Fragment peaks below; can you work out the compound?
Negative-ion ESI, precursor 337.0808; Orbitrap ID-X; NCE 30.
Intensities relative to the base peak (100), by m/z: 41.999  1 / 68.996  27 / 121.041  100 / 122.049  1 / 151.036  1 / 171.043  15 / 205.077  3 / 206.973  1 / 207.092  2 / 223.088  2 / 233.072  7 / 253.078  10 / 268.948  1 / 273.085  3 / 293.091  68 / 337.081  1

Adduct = [M-H]-
Formula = C16H13F3N2O3
Smiles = O=C(O)c1ccc(C(=O)NC(CC(F)(F)F)c2ccccc2)nc1
